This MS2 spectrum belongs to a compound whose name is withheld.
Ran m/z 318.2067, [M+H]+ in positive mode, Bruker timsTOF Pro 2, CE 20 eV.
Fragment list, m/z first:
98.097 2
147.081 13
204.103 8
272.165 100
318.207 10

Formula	C19H27NO3
Smiles	CCOC1(C)CCN(C(=O)C2COc3cc(C)c(C)cc32)CC1
